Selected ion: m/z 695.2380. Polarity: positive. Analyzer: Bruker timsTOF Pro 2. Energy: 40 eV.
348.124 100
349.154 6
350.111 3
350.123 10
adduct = [2M+H]+
formula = C16H18ClN5O2
